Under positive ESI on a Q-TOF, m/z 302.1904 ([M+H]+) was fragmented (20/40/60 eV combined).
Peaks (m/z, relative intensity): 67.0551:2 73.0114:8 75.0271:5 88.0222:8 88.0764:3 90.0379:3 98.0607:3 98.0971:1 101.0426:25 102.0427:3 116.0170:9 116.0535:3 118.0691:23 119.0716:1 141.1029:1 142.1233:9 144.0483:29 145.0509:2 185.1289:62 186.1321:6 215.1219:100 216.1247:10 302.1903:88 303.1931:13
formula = C14H27N3O2S
groups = tertiary amine; urea; thioether; morpholine
smiles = CC(NC(=O)N1CCCSCC1)C(C)N1CCOCC1
name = N-[3-(morpholin-4-yl)butan-2-yl]-1,4-thiazepane-4-carboxamide
